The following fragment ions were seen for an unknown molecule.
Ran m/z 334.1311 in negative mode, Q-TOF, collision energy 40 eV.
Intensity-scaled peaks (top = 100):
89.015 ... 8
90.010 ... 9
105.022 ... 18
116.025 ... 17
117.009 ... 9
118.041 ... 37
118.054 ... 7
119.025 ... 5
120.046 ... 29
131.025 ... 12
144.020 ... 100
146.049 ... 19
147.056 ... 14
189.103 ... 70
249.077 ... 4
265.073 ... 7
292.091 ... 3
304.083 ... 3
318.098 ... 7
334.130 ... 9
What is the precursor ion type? [M-H]-. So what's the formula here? C18H17N5O2. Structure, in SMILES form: CCc1cc(C(=O)Nc2ccncc2C#N)c2c(C(C)C)noc2n1.
